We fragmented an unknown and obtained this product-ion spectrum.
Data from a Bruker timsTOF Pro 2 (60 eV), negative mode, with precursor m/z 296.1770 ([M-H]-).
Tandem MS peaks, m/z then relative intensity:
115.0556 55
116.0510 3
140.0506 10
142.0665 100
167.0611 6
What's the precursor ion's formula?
C18H22N3O-
Top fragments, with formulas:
167.0611 C11H7N2-; 142.0665 C10H8N-; 140.0506 C10H6N-
m/z 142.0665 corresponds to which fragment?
C10H8N-
Which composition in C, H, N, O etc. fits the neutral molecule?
C18H23N3O
double_bond_equivalents:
9
What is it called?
1-[4-methyl-1-(5-phenyl-1H-pyrrole-2-carbonyl)piperidin-2-yl]methanamine
Compound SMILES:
c1ccc(-c2ccc(C(=O)N3CCC(C)CC3CN)[nH]2)cc1
